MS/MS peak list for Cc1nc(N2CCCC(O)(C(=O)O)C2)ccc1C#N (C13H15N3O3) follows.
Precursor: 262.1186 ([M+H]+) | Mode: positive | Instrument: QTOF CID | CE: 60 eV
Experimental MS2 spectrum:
63.023=7.7 [C5H3+], 90.034=55.7 [C6H4N+], 105.045=6.6 [C6H5N2+], 106.053=7.1 [C6H6N2+], 117.045=100.0 [C7H5N2+], 119.061=6.0 [C7H7N2+], 131.060=9.6 [C8H7N2+], 145.076=6.7 [C9H9N2+]
146.072=29.0 [C8H8N3+], 156.056=12.4 [C9H6N3+], 157.064=11.3, 158.072=21.3 [C9H8N3+], 160.087=10.6 [C9H10N3+], 170.071=14.8 [C10H8N3+], 171.079=8.0, 172.088=17.2 [C10H10N3+]
